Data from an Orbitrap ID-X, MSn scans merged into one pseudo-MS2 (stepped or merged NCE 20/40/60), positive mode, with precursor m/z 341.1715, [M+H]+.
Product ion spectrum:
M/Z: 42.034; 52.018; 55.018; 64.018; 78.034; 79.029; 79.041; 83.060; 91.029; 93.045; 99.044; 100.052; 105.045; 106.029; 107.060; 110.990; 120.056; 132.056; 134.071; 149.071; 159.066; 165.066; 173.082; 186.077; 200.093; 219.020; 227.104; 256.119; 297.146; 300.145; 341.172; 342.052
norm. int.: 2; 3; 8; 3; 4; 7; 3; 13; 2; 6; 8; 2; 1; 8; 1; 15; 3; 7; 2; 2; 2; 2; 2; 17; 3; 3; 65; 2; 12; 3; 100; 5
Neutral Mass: 340.1648
Formula: C17H20N6O2
Precursor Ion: C17H21N6O2+
Class: Azaspirodecane derivatives
Name: 8-[7-(2-methyl-1H-imidazol-1-yl)pyrazolo[1,5-a]pyrimidin-5-yl]-1,4-dioxa-8-azaspiro[4.5]decane
Smiles: Cc1nccn1-c1cc(N2CCC3(CC2)OCCO3)nc2ccnn12
